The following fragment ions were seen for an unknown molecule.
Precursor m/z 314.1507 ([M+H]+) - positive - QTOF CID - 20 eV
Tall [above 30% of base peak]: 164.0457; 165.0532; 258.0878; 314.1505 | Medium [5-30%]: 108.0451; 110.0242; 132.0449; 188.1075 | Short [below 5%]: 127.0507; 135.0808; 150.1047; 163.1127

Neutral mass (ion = [M+H]+): 314.1507 - 1.0073 = 313.1434 Da.
My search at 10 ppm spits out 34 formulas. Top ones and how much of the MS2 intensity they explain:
C17H19N3O3 +2.5 ppm, 100%
C11H20N7O2P +5.8 ppm, 100%
C10H16FN9O2 +7.4 ppm, 100%
Rather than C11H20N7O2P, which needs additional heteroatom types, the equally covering C17H19N3O3 is selected (+2.5 ppm, RDBE 10).
Observed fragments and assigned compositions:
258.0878 C13H12N3O3+, loss of butene (C4H8)
164.0457 C7H6N3O2+, loss of C10H14O
135.0808 C9H11O+, loss of C8H9N3O2
Observed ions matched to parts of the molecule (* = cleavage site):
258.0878 *c1ccc(OCc2nnc(-c3ocnc3C)o2)cc1
164.0457 *Cc1nnc(-c2ocnc2C)o1
Match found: C17H19N3O3 / Cc1ncoc1-c1nnc(COc2ccc(C(C)(C)C)cc2)o1
